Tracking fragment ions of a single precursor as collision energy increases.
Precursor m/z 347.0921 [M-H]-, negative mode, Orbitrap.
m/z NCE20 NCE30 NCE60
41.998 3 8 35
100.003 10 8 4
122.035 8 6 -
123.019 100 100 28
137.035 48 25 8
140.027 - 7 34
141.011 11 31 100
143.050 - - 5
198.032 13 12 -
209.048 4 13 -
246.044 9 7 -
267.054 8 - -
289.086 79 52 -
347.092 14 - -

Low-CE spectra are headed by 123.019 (C5H3N2O2-); high-CE spectra are headed by 141.011 (C7H6ClO-).
What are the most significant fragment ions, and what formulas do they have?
289.086 C14H14ClN4O-; 209.048 C10H10ClN2O-; 198.032 C9H9ClNO2-; 141.011 C7H6ClO-; 140.027 C7H7ClN-; 123.019 C5H3N2O2-; 41.998 CNO-
What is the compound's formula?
C16H17ClN4O3
Please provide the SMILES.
Cc1cc(OCC(=O)NCCNC(=O)c2cnccn2)ccc1Cl
